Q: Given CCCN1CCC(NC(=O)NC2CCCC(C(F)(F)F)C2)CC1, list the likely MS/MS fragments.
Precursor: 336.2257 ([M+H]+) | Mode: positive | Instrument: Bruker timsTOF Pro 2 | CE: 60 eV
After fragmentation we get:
(72.0820;3) = C4H10N+,
(82.0659;3) = C5H8N+,
(84.0818;35) = C5H10N+,
(91.0552;5),
(98.0970;19) = C6H12N+,
(109.0455;8),
(111.0617;13),
(111.1054;2) = C7H13N+,
(124.1131;8) = C8H14N+,
(126.1285;100) = C8H16N+,
(131.0672;7) = C7H9F2+,
(169.1345;7) = C9H17N2O+
